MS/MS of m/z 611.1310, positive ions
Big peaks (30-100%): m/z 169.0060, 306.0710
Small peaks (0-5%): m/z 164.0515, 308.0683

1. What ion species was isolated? [2M+H]+
2. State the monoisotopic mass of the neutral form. 305.0630
3. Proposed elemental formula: C13H14ClF2NO3
4. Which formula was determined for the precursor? C26H29Cl2F4N2O6+
5. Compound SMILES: COc1ccc(C(=O)N2CCC(O)(C(F)F)C2)c(Cl)c1
6. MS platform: Bruker timsTOF Pro 2
7. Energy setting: stepped 20/40/60 eV
8. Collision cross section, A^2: 233.3
